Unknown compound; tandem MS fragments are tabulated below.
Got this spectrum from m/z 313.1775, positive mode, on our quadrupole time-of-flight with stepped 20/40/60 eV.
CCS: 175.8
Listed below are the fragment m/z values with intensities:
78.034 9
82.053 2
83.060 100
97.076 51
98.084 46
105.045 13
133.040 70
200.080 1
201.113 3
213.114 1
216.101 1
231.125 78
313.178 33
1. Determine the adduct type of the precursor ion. [M+H]+
2. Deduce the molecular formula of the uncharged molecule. C16H20N6O
3. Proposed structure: CN1CCN(C(=O)c2cc(C#N)cn2C)CC1c1nccn1C
